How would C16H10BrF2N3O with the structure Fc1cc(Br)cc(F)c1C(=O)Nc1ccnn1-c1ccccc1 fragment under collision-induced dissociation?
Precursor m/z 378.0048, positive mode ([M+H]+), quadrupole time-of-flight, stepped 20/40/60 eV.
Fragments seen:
**above 30% of base peak** 218.926 [C7H2BrF2O+], 378.006 [C16H11BrF2N3O+]
**5-30%** 140.007, 161.072, 190.931 [C6H2BrF2+]
**below 5%** 112.012 [C6H2F2+]
